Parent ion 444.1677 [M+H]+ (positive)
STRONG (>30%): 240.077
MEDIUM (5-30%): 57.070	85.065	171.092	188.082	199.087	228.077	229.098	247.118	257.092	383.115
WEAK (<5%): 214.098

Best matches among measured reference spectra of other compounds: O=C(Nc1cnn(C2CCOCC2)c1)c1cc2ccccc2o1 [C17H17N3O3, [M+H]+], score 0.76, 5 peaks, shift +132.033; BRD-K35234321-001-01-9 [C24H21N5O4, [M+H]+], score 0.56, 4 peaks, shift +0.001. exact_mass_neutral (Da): 443.1594. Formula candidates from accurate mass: C17H18F5N9 (-0.2 ppm), C20H30Cl2F3NO2 (-0.3 ppm), C24H21N5O4 (+2.4 ppm); 95 CHNOPSFCl formulas within 5 ppm. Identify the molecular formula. C24H21N5O4. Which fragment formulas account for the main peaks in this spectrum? 240.077 C13H10N3O2+; 228.077 C12H10N3O2+; 199.087 C12H11N2O+. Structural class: Diazanaphthalenes / Benzodiazines. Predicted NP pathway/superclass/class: Alkaloids; Anthranilic acid alkaloids; Quinazoline alkaloids. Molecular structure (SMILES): CC1NC2N(C1=O)c1ccccc1C21CC2C(=O)N(C)C(O1)c1nc3ccccc3c(=O)n12. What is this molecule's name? Cottoquinazoline F. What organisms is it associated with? Aspergillus fischeri. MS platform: Orbitrap ID-X. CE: 30% (normalized).
